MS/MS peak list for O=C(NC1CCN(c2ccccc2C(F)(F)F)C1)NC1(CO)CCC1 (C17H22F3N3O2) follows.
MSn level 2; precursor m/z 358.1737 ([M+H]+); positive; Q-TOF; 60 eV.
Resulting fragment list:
|m/z|intensidade %|
|-----|-----|
|127.0361|14|
|145.0267|65|
|148.0567|8|
|152.0309|7|
|154.0470|19|
|154.0660|29|
|163.0670|6|
|166.0467|10|
|172.0375|100|
|174.0719|18|
|194.0784|37|
|214.0841|66|
